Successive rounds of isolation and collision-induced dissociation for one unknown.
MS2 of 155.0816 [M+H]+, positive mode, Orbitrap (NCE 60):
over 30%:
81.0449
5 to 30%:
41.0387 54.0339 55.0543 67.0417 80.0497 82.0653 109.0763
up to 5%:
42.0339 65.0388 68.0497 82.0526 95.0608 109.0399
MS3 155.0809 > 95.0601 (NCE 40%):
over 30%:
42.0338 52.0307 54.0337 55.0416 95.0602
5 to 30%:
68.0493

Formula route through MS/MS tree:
C7H11N2O2+ -(C2H4O2)-> C5H7N2+
Proposed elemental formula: C7H10N2O2. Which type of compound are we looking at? Azoles. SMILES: CC(Cc1cnc[nH]1)C(=O)O.
